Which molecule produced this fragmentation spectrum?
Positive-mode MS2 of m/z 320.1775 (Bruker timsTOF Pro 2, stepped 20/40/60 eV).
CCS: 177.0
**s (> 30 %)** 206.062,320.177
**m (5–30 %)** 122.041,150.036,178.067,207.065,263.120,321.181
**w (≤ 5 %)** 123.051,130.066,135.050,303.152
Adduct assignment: [M+H]+. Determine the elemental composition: C17H22FN3O2. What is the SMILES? CC1CN(C(=O)c2cc(N3CCCC3=O)ccc2F)CC(C)N1.
